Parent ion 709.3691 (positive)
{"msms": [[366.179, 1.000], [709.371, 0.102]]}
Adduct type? [2M+Na]+
What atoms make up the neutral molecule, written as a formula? C19H25N3O3
Which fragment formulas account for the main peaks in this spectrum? 366.179 C19H25N3NaO3+
Instrument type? Bruker timsTOF Pro 2
CE: 20 eV
CCS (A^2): 271.4
